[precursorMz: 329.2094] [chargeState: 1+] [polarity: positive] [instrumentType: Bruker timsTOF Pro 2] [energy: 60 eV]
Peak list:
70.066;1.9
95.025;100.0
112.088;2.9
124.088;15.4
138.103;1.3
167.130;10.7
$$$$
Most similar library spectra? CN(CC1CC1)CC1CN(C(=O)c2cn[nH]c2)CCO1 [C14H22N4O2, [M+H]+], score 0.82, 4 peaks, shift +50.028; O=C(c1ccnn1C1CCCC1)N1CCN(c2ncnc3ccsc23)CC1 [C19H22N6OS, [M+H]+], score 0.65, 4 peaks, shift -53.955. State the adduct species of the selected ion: [M+H]+. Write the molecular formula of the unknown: C17H24N6O. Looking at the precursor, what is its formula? C17H25N6O+. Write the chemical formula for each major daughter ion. 167.130 C8H15N4+; 124.088 C6H10N3+; 95.025 C4H3N2O+. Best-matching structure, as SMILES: CC(C)c1nnc2n1CCN(C(=O)c1ccnn1C1CCCC1)C2. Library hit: 1-cyclopentyl-5-[3-(propan-2-yl)-5H,6H,7H,8H-[1,2,4]triazolo[4,3-a]pyrazine-7-carbonyl]-1H-pyrazole.
